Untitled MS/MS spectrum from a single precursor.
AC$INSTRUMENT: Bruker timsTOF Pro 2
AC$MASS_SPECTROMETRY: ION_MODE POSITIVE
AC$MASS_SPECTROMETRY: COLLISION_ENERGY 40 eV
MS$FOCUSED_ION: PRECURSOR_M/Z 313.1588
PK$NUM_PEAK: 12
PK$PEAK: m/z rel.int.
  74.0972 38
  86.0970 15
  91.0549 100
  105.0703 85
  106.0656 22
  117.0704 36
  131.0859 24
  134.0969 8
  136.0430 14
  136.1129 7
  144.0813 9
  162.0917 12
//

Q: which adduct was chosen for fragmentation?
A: [M+H]+
Q: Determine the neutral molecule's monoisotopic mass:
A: 312.1508
Q: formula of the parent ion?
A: C15H25N2O3S+
Q: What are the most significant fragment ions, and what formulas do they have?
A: 105.0703 C8H9+; 91.0549 C7H7+; 74.0972 C4H12N+
Q: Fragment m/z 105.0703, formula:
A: C8H9+
Q: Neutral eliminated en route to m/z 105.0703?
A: C7H16N2O3S
Q: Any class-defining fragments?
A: 91.0549 = benzyl/tropylium
Q: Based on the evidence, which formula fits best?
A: C15H24N2O3S
Q: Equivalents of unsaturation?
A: 5
Q: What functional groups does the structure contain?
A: amide, sulfonamide, benzene ring
Q: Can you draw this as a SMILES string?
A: CCN(CC)S(=O)(=O)CC(=O)NCCCc1ccccc1
Q: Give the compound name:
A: 2-(diethylsulfamoyl)-N-(3-phenylpropyl)acetamide
